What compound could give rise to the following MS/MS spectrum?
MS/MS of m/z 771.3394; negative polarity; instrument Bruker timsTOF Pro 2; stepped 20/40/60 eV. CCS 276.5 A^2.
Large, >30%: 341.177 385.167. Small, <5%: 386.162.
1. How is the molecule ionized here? [2M-H]-
2. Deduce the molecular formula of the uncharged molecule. C23H22N4O2
3. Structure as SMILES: CCN1CC(=Cc2cc(C#N)n(C)c2C)c2nc3ccccc3c(C(=O)O)c2C1
